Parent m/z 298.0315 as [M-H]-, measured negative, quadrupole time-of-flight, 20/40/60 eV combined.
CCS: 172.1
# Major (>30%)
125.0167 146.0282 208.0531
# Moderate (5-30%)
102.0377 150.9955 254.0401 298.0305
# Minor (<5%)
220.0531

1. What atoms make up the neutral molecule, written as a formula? C13H14ClNO3S
2. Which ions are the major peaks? 254.0401 C12H13ClNOS-; 208.0531 C11H11ClNO-; 150.9955 C8H4ClO-; 146.0282 C5H8NO2S-; 125.0167 C7H6Cl-; 102.0377 C4H8NS-
3. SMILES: O=C(Cc1cccc(Cl)c1)NC1(C(=O)O)CCSC1
